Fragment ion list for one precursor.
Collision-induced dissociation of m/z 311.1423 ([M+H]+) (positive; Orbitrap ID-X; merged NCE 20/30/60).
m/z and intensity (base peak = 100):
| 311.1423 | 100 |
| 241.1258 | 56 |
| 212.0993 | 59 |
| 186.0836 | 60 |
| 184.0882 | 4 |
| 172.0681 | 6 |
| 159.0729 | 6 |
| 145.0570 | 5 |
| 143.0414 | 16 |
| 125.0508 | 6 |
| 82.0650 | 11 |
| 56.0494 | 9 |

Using [M+H]+, the arithmetic 311.1423 - 1.0073 gives 310.1350 Da for M.
Against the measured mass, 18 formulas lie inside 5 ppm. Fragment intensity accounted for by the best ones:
C13H16F2N6O -1.1 ppm, 100%
C8H22N8OS2 -2.5 ppm, 84%
C16H15FN6 +2.6 ppm, 87%
Alternative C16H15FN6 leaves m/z 143.0414 unexplained; C13H16F2N6O annotates it as C6H5F2N2+.
On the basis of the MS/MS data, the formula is C13H16F2N6O (-1.1 ppm; 8 rings and double bonds).
The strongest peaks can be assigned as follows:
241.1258 C11H15F2N4+, loss of C2H2N2O
212.0993 C10H12F2N3+, loss of C3H5N3O
186.0836 C8H10F2N3+, loss of C5H7N3O
143.0414 C6H5F2N2+, loss of C7H12N4O
82.0650 C5H8N+, loss of C8H9F2N5O
These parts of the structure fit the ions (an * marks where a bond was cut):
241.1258 *CN1CCN(c2cc(C(F)F)nc(C)n2)CC1
212.0993 *CCN(CC*)c1cc(C(F)F)nc(C)n1
143.0414 *c1cc(C(F)F)nc(C)n1
Everything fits Cc1nc(C(F)F)cc(N2CCN(Cc3ncon3)CC2)n1, a C13H16F2N6O molecule.
